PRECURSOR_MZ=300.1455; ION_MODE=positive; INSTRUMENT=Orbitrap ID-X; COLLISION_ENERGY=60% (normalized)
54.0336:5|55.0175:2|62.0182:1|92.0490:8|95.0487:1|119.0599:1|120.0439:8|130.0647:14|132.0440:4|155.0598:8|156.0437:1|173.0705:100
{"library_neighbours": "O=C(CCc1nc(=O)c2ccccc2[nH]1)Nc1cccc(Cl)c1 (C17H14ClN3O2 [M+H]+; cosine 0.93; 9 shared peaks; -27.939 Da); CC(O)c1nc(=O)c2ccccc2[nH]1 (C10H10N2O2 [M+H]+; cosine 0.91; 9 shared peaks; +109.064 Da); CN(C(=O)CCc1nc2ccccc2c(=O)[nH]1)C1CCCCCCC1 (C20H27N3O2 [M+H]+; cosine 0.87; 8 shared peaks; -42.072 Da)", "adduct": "[M+H]+", "formula": "C15H17N5O2", "groups": "alcohol, benzene ring, pyrimidine", "smiles": "CC(O)Cc1cn(CCc2nc3ccccc3c(=O)[nH]2)nn1"}
